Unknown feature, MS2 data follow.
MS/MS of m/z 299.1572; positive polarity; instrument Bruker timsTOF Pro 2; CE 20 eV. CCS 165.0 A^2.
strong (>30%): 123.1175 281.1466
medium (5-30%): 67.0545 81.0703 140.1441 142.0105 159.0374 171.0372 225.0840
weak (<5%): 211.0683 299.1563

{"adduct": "[M+H]+", "formula": "C15H20F2N2O2", "smiles": "c1(C(=O)N2CCCC2(CO)CC(C)C)ncc(F)cc1F", "name": "[1-(3,5-difluoropyridine-2-carbonyl)-2-(2-methylpropyl)pyrrolidin-2-yl]methanol"}
